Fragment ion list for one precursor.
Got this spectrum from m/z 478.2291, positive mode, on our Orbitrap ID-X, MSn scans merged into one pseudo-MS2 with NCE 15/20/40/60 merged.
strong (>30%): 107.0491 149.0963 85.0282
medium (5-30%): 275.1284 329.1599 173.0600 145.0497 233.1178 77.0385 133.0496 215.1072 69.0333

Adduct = [M+NH4]+
Neutral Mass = 460.1945
Formula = C21H32O11
Smiles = CC(CCc1ccc(O)cc1)OC1OC(COC2OC(CO)C(O)C2O)C(O)C(O)C1O
Name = 6''-Arabinosylrhododendrin
Main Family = Betulaceae
